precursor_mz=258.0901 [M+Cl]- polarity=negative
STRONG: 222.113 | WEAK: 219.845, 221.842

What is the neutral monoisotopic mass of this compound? 223.1208. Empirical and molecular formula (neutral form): C12H17NO3. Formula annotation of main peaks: 222.113 C12H16NO3-. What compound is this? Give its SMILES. O=C(NC1(C(=O)O)CCCC1)C1CC=CC1. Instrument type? Orbitrap ID-X. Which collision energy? 15% (normalized).
